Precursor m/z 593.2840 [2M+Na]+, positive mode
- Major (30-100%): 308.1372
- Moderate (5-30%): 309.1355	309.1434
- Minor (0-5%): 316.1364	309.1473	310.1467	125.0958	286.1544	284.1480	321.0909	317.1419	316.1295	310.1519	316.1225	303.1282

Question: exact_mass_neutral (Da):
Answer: 285.1477
Question: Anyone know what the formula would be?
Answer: C16H19N3O2
Question: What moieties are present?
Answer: amide, aniline nitrogen, benzene ring
Question: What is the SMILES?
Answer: Cc1nc(C)c(C(=O)N2CCN(C)c3ccccc3C2)o1
Question: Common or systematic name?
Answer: 4-(2,4-dimethyl-1,3-oxazole-5-carbonyl)-1-methyl-2,3,4,5-tetrahydro-1H-1,4-benzodiazepine
Question: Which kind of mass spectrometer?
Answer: Bruker timsTOF Pro 2
Question: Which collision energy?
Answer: stepped 20/40/60 eV
Question: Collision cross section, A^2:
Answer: 235.2
